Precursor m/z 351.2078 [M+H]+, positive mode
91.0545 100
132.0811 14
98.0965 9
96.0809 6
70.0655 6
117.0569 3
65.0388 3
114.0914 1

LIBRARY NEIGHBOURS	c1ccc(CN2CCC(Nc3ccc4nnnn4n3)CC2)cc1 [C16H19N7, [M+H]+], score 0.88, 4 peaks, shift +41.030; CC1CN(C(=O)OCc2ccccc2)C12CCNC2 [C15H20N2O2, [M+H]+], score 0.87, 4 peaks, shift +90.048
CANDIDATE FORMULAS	C12H27FN8OS (-2.1 ppm), C22H26N2O2 (+3.1 ppm), C15H23FN8O (+7.5 ppm); 32 CHNOPSFCl formulas within 10 ppm
FORMULA	C22H26N2O2
FRAGMENTS	132.0811 C9H10N+; 98.0965 C6H12N+; 96.0809 C6H10N+; 91.0545 C7H7+; 70.0655 C4H8N+
GROUPS	amide; tertiary amine; benzene ring; piperidine
SMILES	O=C(CN1CCC(OCc2ccccc2)CC1)N1CCc2ccccc21
INSTRUMENT	Bruker timsTOF Pro 2
COLLISION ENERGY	60 eV
CCS	193.9
